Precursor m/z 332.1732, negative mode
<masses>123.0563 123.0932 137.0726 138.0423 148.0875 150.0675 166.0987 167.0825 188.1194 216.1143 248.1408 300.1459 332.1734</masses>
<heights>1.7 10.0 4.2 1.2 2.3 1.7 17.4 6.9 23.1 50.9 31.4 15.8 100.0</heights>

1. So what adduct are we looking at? [M-H]-
2. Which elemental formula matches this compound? C16H23N5O3
3. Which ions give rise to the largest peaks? 300.1459 C15H18N5O2-, 248.1408 C13H18N3O2-, 216.1143 C12H14N3O-, 188.1194 C11H14N3-, 166.0987 C8H12N3O-
4. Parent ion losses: CH4O (methanol) to 300.1459
5. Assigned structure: COC1CC(c2nc(C)no2)N(C(=O)c2cc(CC(C)C)n[nH]2)C1
6. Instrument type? Bruker timsTOF Pro 2
7. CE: 20 eV
8. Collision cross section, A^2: 189.3
